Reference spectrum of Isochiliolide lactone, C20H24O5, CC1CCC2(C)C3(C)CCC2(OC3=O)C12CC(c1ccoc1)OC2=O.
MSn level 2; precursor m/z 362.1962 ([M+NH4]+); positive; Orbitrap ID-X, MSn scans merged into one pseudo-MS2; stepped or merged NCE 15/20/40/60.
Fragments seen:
# m/z (Th)	rel_int	assignment
51.0230	0.31	C4H3+
67.0542	0.10	C5H7+
77.0385	0.30	C6H5+
79.0542	0.11	C6H7+
91.0542	0.18	C7H7+
93.0698	0.44	C7H9+
105.0698	0.19	C8H9+
109.1011	0.10	C8H13+
121.1012	0.74	C9H13+
128.0621	0.10	C10H8+
159.1168	0.12	C12H15+
205.1225	0.15	C13H17O2+
253.1588	0.34	C18H21O+
299.1645	1.00	C19H23O3+
345.1696	0.37	C20H25O5+
362.1959	0.13
